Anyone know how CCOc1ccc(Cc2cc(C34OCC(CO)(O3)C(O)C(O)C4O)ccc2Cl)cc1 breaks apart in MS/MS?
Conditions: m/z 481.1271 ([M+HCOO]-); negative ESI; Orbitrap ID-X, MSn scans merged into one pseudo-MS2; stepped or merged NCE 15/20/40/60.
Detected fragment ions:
strong (>30%): 435.1201 303.0780 44.9977
medium (5-30%): 245.0726 236.0469 208.0520 181.0651 55.0186
